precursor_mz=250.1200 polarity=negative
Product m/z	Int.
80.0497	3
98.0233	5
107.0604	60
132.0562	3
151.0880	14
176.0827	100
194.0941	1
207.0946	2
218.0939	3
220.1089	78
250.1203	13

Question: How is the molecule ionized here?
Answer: [M-H]-
Question: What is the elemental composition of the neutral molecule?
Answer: C12H17N3O3
Question: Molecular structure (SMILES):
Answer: CC1Cc2c(C(=O)NC3COC3)n[nH]c2C(C)O1
Question: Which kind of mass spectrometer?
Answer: Bruker timsTOF Pro 2
Question: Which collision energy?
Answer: 20/40/60 eV combined
